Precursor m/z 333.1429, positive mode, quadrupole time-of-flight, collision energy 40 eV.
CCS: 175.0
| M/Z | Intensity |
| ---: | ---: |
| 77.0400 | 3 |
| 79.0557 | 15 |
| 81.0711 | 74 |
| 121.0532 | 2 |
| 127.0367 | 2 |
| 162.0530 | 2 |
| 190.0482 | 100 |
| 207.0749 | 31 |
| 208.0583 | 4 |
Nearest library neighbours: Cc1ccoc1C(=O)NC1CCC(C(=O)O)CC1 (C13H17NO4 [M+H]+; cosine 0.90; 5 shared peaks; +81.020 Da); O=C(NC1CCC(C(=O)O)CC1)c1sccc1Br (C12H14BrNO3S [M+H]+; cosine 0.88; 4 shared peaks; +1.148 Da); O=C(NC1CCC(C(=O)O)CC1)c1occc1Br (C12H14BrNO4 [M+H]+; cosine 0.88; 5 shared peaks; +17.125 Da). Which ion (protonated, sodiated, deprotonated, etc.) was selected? [M+H]+. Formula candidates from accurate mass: C12H20F4N2O4 (-0.9 ppm), C15H19F3N2O3 (+2.5 ppm), C17H20N2O5 (-4.8 ppm), C12H20N4O7 (+7.3 ppm); 63 CHNOPSFCl formulas within 10 ppm. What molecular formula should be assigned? C15H19F3N2O3. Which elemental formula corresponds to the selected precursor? C15H20F3N2O3+. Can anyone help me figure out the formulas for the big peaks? 207.0749 C8H10F3N2O+; 190.0482 C8H7F3NO+; 81.0711 C6H9+. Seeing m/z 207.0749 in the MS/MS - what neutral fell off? C7H10O2. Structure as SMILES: C(F)(F)(F)COc1cccc(CNC(=O)C2CCC(O)CC2)n1.
